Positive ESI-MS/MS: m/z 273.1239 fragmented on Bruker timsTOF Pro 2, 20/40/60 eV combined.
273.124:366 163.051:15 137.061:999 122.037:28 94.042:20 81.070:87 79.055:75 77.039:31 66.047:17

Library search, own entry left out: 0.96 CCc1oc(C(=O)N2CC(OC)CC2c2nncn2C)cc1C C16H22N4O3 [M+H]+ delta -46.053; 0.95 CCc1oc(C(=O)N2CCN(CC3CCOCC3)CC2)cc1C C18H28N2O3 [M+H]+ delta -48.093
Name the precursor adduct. [M+H]+
Candidate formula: C15H16N2O3
Formula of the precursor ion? C15H17N2O3+
Can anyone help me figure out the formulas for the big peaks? 137.061 C8H9O2+, 81.070 C6H9+, 79.055 C6H7+, 77.039 C6H5+
Tentative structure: CCc1oc(C(=O)N2CCOc3ncccc32)cc1C
